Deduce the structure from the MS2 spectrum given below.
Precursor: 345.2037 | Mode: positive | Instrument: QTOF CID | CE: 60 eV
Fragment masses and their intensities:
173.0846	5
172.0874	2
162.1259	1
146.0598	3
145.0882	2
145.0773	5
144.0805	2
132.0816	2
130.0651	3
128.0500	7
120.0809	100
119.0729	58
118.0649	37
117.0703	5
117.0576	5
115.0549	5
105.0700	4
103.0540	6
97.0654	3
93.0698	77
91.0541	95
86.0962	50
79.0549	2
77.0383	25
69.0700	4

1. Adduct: [M+H]+
2. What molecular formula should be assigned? C17H24N6O2
3. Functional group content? amide, urea, benzene ring
4. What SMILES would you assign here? CC(C)CC(NC(N)=O)C(=O)NCc1ccc(Cn2cncn2)cc1
